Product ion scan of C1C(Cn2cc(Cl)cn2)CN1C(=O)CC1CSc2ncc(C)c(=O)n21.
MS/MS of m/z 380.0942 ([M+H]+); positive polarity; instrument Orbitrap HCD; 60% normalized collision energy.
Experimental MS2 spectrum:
strong (>30%): 198.042 181.043 173.047 155.037 141.021 136.075 122.060 115.005 108.080 96.044 68.049
medium (5-30%): 238.074 209.038 148.063 91.054 53.038
